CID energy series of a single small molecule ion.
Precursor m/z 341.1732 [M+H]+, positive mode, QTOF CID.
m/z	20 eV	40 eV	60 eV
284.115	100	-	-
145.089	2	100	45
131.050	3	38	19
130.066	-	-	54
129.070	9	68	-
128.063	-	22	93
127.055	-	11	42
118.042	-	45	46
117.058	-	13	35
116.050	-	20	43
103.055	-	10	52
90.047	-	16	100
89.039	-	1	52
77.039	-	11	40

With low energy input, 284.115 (C14H14N5O2+) is the prominent product ion; with high energy input, 90.047 (C7H6+) is.
Formula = C17H20N6O2
Smiles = O=C(NC1CC1)c1ccc(CN(C(=O)Cn2cnnn2)C2CC2)cc1
